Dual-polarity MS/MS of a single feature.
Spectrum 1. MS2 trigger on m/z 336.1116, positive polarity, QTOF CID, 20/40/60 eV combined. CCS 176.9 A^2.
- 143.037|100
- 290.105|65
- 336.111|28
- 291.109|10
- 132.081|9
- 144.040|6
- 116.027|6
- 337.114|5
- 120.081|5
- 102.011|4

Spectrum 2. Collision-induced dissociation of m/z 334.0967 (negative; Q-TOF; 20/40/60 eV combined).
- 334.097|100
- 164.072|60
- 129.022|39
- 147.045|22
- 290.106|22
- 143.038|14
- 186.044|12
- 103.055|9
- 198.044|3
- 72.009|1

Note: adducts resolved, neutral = 335.1043 from 336.1116 as [M+H]+; 335.1040 from 334.0967 as [M-H]-.
Composition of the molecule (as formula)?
C16H18ClN3O3
Annotate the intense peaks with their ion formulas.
from the [M-H]- precursor, 290.106 C15H17ClN3O-; 164.072 C9H10NO2-; 147.045 C9H7O2-; 143.038 C6H8ClN2-; 129.022 C5H6ClN2-
What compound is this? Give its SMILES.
Cc1nn(CC(=O)NC(Cc2ccccc2)C(=O)O)c(C)c1Cl
